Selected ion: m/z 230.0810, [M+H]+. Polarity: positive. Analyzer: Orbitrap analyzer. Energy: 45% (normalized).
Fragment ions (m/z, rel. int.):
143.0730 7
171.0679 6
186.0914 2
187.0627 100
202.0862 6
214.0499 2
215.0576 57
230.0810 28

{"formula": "C13H11NO3", "neutral_losses": "CH3 (a methyl radical) to 215.0576; CO (carbon monoxide) to 202.0862", "rdbe": "9", "groups": "carboxylic acid, methoxy, benzene ring, pyridine", "smiles": "COc1ccc(-c2cncc(C(=O)O)c2)cc1"}
